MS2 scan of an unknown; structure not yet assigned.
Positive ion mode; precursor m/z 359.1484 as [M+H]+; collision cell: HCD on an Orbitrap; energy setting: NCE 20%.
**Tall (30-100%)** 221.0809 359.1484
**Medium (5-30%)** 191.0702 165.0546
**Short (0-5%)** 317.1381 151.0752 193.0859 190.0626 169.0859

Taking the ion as [M+H]+, the neutral mass is 359.1484 - 1.0073 = 358.1411 Da.
Within 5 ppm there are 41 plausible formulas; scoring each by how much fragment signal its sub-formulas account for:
C18H24F2O3S -0.8 ppm, 100%
C15H23ClN4O4 +1.0 ppm, 100%
C20H22O6 -1.4 ppm, 100%
Equal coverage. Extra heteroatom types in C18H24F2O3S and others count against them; C20H22O6 stands (-1.4 ppm, RDBE 10).
Product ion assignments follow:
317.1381 C18H21O5+, loss of C2H2O
221.0809 C12H13O4+, loss of C8H10O2
191.0702 C11H11O3+, loss of C9H12O3
165.0546 C9H9O3+, loss of C11H14O3
151.0752 C9H11O2+, loss of C11H12O4
Substructures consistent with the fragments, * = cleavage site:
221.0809 *C(=O)C=Cc1cc(OC)c(OC)c(OC)c1
191.0702 *C=CC(=O)c1ccc(OC)c(OC)c1
165.0546 *C(=O)c1ccc(OC)c(OC)c1
Record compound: MD2-IN-1 [C20H22O6] COc1ccc(C(=O)C=Cc2cc(OC)c(OC)c(OC)c2)cc1OC
Stereochemistry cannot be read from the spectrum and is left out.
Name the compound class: Phenylpropanoids and polyketides > Linear 1,3-diarylpropanoids > Chalcones and dihydrochalcones
